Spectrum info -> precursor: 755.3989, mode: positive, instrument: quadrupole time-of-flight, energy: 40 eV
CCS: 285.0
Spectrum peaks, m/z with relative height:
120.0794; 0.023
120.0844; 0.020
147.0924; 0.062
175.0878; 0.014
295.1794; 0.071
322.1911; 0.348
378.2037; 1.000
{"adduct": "[2M+H]+", "formula": "C20H23N7O", "smiles": "Cc1cccc2c1N(C(=O)C1CCN(c3ccc4nnnn4n3)CC1)CCC2"}
